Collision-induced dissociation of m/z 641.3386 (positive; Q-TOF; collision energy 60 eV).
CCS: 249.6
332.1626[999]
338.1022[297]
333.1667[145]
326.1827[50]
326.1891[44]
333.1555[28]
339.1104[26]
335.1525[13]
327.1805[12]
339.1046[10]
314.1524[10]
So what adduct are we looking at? [2M+Na]+
neutral_monoisotopic_mass: 309.1740
Formula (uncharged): C17H24FNO3
Identify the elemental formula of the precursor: C34H48F2N2NaO6+
